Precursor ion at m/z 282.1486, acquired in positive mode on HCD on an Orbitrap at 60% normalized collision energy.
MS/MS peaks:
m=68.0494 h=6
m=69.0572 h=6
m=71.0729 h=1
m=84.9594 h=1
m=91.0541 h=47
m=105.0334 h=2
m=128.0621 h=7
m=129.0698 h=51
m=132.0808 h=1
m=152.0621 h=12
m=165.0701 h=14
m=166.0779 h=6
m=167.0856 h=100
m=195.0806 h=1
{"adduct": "[M+H]+", "neutral_mass": "281.1416", "precursor_ion": "C18H20NO2+", "fragments": "167.0856 C13H11+, 165.0701 C13H9+, 152.0621 C12H8+, 129.0698 C10H9+, 91.0541 C7H7+", "formula": "C18H19NO2", "rdbe": "10", "groups": "carboxylic acid; secondary amine; benzene ring; pyrrolidine", "smiles": "O=C(O)C(c1ccccc1)(c1ccccc1)C1CCNC1"}
